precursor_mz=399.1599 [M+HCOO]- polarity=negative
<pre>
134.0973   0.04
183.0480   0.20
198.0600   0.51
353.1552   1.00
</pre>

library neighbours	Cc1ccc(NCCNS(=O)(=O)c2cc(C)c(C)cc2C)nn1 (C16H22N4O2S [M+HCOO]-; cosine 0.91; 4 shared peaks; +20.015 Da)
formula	C17H26N2O4S
fragments	353.1552 C17H25N2O4S-; 198.0600 C9H12NO2S-; 183.0480 C9H11O2S-
neutral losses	CH2O2 (formic acid from the adduct) to 353.1552
smiles	CC(C)c1ccc(S(=O)(=O)N2CCC(C(=O)NCCO)CC2)cc1
instrument	Bruker timsTOF Pro 2
collision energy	20/40/60 eV combined
ccs	193.5
